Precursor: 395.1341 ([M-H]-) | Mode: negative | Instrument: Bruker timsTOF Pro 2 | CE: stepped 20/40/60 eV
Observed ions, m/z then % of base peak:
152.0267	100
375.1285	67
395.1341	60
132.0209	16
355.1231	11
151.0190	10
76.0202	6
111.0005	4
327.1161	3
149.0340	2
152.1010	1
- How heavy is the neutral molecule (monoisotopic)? 396.1409
- Chemical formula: C18H19F3N4O3
- Can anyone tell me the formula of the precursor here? C18H18F3N4O3-
- Putative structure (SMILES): C1CN(C(=O)c2cc(NC(=O)c3c(C(F)(F)F)n[nH]c3C)ccc2C)CCO1
